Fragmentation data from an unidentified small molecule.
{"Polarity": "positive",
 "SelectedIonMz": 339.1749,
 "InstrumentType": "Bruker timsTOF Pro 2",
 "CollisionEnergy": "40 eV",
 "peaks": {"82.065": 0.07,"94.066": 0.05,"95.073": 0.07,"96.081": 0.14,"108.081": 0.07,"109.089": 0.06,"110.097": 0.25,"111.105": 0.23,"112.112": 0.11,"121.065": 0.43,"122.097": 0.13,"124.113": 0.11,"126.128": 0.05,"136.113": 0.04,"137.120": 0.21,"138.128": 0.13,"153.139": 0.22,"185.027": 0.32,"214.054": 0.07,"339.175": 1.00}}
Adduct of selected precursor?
[M+H]+
Predicted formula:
C17H26N2O3S
Please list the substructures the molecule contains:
tertiary amine; sulfonamide; benzene ring; piperidine; pyrrolidine
Identity:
2-(3-ethoxybenzenesulfonyl)-7-methyl-2,7-diazaspiro[4.5]decane
Deduced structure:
CCOc1cccc(S(=O)(=O)N2CCC3(CCCN(C)C3)C2)c1
